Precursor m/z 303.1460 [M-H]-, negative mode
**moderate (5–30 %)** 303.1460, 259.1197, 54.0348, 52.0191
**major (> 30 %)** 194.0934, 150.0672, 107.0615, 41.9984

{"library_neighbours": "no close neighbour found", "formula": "C15H20N4O3", "fragments": "259.1197 C13H15N4O2-, 194.0934 C9H12N3O2-, 150.0672 C7H8N3O-, 107.0615 C6H7N2-, 41.9984 CNO-", "smiles": "Cc1noc(C)c1CNC(=O)c1n[nH]c2c1CC(C)OC2C", "instrument": "Orbitrap ID-X, MSn scans merged into one pseudo-MS2", "collision_energy": "NCE 20/30/40/60 merged"}
